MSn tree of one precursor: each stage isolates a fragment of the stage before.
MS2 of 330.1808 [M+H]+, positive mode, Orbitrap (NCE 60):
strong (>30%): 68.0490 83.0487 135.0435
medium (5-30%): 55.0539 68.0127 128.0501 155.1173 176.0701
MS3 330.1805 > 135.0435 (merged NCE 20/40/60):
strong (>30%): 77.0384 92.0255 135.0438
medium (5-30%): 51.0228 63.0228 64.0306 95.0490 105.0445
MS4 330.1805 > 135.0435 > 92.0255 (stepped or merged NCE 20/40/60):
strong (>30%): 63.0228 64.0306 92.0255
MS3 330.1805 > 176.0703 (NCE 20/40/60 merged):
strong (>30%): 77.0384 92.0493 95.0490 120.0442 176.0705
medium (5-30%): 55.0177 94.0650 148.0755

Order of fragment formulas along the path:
C18H24N3O3+ -(C8H14N2O)-> C10H10NO2+
Question: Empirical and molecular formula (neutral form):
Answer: C18H23N3O3
Question: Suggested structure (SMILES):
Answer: CC1(C)CC(=O)CC(=NNC(=O)CCC(=O)Nc2ccccc2)C1
